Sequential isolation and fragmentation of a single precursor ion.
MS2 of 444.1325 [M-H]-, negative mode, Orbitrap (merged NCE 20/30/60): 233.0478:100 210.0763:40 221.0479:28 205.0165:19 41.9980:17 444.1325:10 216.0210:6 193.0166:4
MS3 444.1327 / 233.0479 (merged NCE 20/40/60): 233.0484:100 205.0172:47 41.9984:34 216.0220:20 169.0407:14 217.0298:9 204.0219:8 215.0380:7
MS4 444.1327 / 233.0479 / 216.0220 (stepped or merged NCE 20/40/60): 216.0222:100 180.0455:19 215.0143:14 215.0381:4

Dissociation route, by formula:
C22H23ClN3O5-, minus C10H13NO4 gives C12H10ClN2O-, minus H3N gives C12H7ClNO-
Question: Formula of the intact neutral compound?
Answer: C22H24ClN3O5
Question: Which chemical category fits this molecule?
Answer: Organoheterocyclic compounds / Piperidines
Question: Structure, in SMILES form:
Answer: COc1cc(C(=O)N2CCC3(CC2)NC(=O)c2ccc(Cl)cc2N3)cc(OC)c1OC
Question: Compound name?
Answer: 7'-CHLORO-1-(3,4,5-TRIMETHOXYBENZOYL)-3',4'-DIHYDRO-1'H-SPIRO[PIPERIDINE-4,2'-QUINAZOLIN]-4'-ONE
